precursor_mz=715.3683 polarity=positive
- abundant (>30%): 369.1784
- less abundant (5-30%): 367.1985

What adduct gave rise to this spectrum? [2M+Na]+
Formula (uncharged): C19H26N2O4
Major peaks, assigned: 369.1784 C19H26N2NaO4+
MS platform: Bruker timsTOF Pro 2
Which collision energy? 40 eV
Collision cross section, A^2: 263.4
